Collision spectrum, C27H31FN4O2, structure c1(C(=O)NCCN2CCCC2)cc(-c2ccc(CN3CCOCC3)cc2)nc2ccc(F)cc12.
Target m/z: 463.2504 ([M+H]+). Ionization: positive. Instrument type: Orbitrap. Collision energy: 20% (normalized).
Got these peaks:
strong (>30%): 463.250 [C27H32FN4O2+]
medium (5-30%): 392.177 [C23H23FN3O2+]
weak (<5%): 376.182 [C23H23FN3O+] 84.080 [C5H10N+] 72.080 [C4H10N+]
